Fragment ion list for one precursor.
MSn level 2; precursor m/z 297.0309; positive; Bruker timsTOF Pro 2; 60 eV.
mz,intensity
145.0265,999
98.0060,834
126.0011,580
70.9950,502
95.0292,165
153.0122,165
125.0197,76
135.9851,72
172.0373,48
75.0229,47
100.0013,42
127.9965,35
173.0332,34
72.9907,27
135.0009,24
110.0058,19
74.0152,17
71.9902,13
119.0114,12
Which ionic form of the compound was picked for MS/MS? [M+H]+. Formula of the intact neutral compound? C13H7F3N2OS. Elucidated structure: FC(F)(F)c1cccc(Oc2ncnc3ccsc23)c1.
